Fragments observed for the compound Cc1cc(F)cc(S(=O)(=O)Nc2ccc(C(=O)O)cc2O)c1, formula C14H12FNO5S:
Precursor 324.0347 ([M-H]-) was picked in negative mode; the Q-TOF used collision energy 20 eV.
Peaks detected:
+ ≤ 5 %	109.0453
++ 5–30 %	106.0289
+++ > 30 %	324.0343 173.0078 150.0194
Collision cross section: 178.9
